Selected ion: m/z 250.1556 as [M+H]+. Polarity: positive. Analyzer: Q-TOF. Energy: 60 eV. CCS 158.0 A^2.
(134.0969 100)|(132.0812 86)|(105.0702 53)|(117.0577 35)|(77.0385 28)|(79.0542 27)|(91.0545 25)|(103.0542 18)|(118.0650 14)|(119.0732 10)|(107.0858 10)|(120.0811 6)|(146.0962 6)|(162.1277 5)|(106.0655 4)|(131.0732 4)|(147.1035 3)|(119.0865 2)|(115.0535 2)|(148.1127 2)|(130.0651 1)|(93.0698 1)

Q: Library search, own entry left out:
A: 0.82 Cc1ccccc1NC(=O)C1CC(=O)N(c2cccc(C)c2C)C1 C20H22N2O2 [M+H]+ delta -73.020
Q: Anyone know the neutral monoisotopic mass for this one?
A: 249.1477
Q: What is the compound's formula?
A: C13H19N3O2
Q: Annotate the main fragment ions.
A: 134.0969 C9H12N+; 132.0812 C9H10N+; 117.0577 C8H7N+; 105.0702 C8H9+; 77.0385 C6H5+
Q: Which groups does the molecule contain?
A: amide, imide, aniline nitrogen, urea, benzene ring
Q: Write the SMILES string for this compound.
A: N(C(N)=O)C(=O)CN(CC)c1ccc(C)cc1C
